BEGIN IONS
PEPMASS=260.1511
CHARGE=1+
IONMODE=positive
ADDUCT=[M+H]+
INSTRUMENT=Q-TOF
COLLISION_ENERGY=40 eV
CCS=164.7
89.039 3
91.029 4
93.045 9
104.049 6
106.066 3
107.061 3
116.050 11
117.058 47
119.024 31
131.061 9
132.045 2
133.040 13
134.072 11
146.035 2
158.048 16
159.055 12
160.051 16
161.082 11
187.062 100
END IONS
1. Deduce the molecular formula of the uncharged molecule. C13H17N5O
2. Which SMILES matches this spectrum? CC(C)CNC(=O)Nc1ccc(-n2cccn2)nc1
